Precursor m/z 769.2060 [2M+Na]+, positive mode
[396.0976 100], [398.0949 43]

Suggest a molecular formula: C20H20ClNO4. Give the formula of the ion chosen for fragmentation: C40H40Cl2N2NaO8+. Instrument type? Bruker timsTOF Pro 2. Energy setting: stepped 20/40/60 eV. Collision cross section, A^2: 260.4.
